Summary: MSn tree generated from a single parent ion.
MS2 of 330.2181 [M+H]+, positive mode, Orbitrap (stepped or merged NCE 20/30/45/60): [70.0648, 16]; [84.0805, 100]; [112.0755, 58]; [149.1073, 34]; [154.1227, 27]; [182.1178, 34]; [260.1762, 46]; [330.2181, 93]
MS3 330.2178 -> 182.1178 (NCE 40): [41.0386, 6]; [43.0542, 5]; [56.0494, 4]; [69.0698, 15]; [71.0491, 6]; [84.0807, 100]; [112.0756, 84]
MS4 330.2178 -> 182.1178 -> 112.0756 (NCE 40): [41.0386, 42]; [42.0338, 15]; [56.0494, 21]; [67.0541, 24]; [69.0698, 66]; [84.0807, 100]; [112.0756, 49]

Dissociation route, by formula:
C19H28N3O2+ -(C9H12N2)-> C10H16NO2+ -(C4H6O)-> C6H10NO+
Question: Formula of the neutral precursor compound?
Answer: C19H27N3O2
Question: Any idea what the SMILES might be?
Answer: N1(C(=O)CCC)CCCC(C(=O)N2CCCC2c2ccncc2)C1
